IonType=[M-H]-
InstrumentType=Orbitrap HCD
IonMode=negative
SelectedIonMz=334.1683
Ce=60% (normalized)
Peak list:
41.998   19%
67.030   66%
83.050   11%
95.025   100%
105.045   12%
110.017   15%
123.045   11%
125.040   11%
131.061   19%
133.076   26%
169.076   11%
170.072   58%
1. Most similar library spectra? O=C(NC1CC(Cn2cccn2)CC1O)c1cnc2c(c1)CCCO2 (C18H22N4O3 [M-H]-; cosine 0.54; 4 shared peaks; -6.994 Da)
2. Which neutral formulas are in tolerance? C13H26ClF4N3 (+1.3 ppm), C8H24ClF2N9O (-1.4 ppm), C19H21N5O (+2.9 ppm); 15 CHNOPSFCl formulas within 5 ppm
3. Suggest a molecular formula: C19H21N5O
4. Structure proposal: N1(c2cnc(-c3ccccc3)cn2)CCC(C(O)c2ncc[nH]2)CC1
